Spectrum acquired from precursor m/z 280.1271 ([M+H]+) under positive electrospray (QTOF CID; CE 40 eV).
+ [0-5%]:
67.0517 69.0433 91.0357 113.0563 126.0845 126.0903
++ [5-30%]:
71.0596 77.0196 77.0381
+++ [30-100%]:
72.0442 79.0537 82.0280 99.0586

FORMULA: C11H16F3N3O2
SMILES: CCC(C)C(NC(=O)Nc1conc1C)C(F)(F)F
NAME: 1-(3-methyl-1,2-oxazol-4-yl)-3-(1,1,1-trifluoro-3-methylpentan-2-yl)urea
